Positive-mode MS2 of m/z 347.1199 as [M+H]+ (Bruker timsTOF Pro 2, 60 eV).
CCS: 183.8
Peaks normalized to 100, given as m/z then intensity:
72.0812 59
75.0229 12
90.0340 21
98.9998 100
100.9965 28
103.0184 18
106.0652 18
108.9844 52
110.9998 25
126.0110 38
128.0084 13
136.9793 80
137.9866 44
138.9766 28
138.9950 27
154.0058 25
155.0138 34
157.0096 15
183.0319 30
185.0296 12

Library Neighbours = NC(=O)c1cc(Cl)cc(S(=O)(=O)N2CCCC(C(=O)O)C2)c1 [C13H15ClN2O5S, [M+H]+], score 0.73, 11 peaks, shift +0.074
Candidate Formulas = C11H24FN2O5PS (-0.4 ppm), C15H23ClN2O3S (+2.4 ppm), C16H15F5N2O (+6.3 ppm), C15H26Cl2F2S (+7.5 ppm); 91 CHNOPSFCl formulas within 10 ppm
Formula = C15H23ClN2O3S
Groups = amide; sulfonamide; benzene ring; aryl chloride
Smiles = CCN(CC)S(=O)(=O)c1cc(C(=O)NC(C)(C)C)ccc1Cl
